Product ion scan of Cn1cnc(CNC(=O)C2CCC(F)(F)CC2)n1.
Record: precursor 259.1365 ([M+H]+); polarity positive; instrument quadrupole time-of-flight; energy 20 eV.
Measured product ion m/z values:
259.137 350, 241.126 52, 239.131 1000, 221.120 191, 119.067 156, 113.083 970, 99.061 200, 96.056 537
Ion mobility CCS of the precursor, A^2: 160.9
